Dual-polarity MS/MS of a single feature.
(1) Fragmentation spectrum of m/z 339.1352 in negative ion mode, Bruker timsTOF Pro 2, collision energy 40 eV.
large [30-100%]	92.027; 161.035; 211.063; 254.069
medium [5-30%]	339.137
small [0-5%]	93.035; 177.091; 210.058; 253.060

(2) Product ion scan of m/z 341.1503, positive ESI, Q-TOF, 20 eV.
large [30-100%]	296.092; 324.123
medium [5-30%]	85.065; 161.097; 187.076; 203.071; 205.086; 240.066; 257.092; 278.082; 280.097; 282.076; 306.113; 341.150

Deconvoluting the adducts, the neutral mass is 340.1425 from 339.1352 as [M-H]-; 340.1430 from 341.1503 as [M+H]+.
{"formula": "C19H20N2O4", "fragments": "from the [M+H]+ precursor, 324.123 C19H18NO4+; 306.113 C19H16NO3+; 296.092 C17H14NO4+; 240.066 C14H10NO3+; 205.086 C12H13O3+", "name": "3-{3-[(oxolan-2-yl)methoxy]benzamido}benzamide", "smiles": "NC(=O)c1cccc(NC(=O)c2cccc(OCC3CCCO3)c2)c1"}
